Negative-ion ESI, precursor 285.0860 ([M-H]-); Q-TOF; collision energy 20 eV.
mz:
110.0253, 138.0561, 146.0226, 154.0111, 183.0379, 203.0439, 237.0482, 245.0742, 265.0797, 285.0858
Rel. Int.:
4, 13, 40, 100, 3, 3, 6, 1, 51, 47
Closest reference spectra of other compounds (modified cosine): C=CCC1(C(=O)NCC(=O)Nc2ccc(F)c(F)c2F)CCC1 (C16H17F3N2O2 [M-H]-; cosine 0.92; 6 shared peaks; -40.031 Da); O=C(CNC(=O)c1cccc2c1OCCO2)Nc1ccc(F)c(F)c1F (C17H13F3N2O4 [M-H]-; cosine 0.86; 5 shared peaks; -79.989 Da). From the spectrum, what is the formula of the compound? C13H13F3N2O2. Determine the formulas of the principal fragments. 265.0797 C13H11F2N2O2-; 154.0111 C7H2F2NO-; 146.0226 C6H3F3N-. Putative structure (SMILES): O=C(CNC(=O)C1CCC1)Nc1ccc(F)c(F)c1F.
